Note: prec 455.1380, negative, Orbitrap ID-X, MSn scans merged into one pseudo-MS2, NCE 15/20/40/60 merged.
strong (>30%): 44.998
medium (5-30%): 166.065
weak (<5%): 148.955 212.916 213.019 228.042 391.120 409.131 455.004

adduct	[M+HCOO]-
candidate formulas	C23H23ClN2O3 (+0.2 ppm), C11H28FN4O7PS (-0.6 ppm), C14H16F6N8 (-1.0 ppm); 89 CHNOPSFCl formulas within 5 ppm
formula	C23H23ClN2O3
fragments	166.065 C12H8N-
smiles	Clc1cc(OC)c(NCC(O)Cn2c3ccccc3c3ccccc32)cc1OC
